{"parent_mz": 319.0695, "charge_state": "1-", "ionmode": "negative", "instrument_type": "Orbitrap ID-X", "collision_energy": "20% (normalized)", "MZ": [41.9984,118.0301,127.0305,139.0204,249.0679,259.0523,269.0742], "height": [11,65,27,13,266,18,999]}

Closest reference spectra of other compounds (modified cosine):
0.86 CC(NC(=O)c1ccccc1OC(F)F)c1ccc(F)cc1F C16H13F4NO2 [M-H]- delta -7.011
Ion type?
[M-H]-
Formulas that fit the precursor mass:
C7H18Cl2N6O4 (+0.4 ppm), C16H11F3N2O2 (-1.5 ppm), C10H17Cl2F3N4 (-4.6 ppm); 43 CHNOPSFCl formulas within 5 ppm
What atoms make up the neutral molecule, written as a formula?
C16H11F3N2O2
Can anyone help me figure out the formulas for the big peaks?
269.0742 C15H10FN2O2-; 249.0679 C15H9N2O2-; 118.0301 C7H4NO-
Canonical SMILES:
N#Cc1ccc(CNC(=O)c2ccccc2OC(F)F)c(F)c1
